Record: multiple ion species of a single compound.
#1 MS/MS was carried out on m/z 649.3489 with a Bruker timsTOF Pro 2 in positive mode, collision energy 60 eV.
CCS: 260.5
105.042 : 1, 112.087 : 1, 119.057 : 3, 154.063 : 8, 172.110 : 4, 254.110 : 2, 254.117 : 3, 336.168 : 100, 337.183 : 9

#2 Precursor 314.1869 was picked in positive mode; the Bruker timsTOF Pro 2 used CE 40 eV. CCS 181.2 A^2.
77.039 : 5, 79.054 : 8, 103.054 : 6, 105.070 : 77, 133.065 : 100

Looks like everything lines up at 313.1798 from 649.3489 as [2M+Na]+, 313.1796 from 314.1869 as [M+H]+ neutral.
Identify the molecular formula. C18H23N3O2
Note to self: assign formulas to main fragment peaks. from the [2M+Na]+ precursor, 336.168 C18H23N3NaO2+; 154.063 C9H9NNa+
Give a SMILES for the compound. Cc1cc(C)cc(C(=O)NC(c2nc(C3CC3)no2)C(C)C)c1
